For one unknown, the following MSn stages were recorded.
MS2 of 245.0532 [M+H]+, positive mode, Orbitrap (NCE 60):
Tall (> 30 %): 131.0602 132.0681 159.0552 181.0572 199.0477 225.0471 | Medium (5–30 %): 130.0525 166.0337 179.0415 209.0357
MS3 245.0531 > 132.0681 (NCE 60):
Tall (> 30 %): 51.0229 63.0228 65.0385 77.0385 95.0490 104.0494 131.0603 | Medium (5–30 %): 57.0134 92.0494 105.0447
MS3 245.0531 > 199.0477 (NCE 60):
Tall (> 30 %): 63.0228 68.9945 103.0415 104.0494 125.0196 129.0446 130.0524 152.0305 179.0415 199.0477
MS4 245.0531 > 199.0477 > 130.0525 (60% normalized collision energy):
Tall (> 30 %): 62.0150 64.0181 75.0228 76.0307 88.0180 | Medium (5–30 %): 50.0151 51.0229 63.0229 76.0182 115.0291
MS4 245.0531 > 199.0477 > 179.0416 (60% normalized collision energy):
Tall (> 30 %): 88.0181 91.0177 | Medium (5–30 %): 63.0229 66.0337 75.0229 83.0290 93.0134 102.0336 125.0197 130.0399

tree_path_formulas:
C10H8F3N2O2+ -(C2F3O2)-> C8H8N2+
C10H8F3N2O2+ -(CH2O2)-> C9H6F3N2+ -(CF3)-> C8H6N2+
C10H8F3N2O2+ -(CH2O2)-> C9H6F3N2+ -(FH)-> C9H5F2N2+
1. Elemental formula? C10H7F3N2O2
2. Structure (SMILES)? Cn1c(C(F)(F)F)nc2cc(C(=O)O)ccc21
